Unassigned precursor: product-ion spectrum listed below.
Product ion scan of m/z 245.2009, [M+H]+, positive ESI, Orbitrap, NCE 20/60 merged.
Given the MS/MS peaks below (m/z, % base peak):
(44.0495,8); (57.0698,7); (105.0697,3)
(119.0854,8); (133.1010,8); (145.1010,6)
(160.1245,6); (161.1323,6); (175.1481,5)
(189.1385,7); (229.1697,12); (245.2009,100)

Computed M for [M+H]+: 245.2009 - 1.0073 = 244.1936
Lone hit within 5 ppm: C16H24N2; error -1.3 ppm; RDBE 6.
Product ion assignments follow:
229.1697 C15H21N2+, loss of CH4
189.1385 C12H17N2+, loss of butene (C4H8)
175.1481 C13H19+, loss of C3H6N2
161.1323 C12H17+, loss of C4H8N2
160.1245 C12H16+, loss of C4H9N2
145.1010 C11H13+, loss of C5H12N2
119.0854 C9H11+, loss of C7H14N2
57.0698 C4H9+, loss of C12H16N2; butyl cation
44.0495 C2H6N+, loss of C14H19N
Likely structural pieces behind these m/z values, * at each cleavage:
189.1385 *c1cc(C)c(CC2=NCCN2)c(C)c1
175.1481 *Cc1c(C)cc(C(C)(C)C)cc1C
161.1323 *c1c(C)cc(C(C)(C)C)cc1C
160.1245 *c1c(C)cc(C(C)(C)C)cc1C
Identified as xylometazoline (C16H24N2); SMILES: Cc1cc(C(C)(C)C)cc(C)c1CC1=NCCN1
